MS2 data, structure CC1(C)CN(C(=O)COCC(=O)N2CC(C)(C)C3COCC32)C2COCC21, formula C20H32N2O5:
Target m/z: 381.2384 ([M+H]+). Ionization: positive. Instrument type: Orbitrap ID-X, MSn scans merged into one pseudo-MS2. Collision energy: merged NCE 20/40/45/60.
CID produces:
abundant (> 30 %): 140.107 154.123 212.128. less abundant (5–30 %): 55.054 69.033 81.070 86.096 108.081 110.096 122.096 124.112 381.239.
